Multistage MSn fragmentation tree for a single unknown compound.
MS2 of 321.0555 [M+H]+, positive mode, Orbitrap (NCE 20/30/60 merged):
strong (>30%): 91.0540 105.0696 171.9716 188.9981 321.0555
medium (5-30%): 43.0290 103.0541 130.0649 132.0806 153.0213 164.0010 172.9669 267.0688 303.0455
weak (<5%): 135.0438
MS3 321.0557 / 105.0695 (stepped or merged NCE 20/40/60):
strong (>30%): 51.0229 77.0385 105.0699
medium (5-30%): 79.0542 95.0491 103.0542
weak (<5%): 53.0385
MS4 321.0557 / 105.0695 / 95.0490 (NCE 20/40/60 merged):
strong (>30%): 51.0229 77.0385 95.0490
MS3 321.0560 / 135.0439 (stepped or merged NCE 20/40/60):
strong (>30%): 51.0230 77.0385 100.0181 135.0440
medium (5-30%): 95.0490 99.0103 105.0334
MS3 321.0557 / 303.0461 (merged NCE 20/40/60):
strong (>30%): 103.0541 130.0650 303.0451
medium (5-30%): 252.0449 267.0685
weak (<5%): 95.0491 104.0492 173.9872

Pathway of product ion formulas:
C16H15Cl2N2O+, minus C8H6Cl2N2O gives C8H9+
C16H15Cl2N2O+, minus H2O gives C16H13Cl2N2+
1. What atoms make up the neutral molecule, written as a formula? C16H14Cl2N2O
2. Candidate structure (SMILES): O=C(CCc1ccccc1)NN=Cc1cccc(Cl)c1Cl
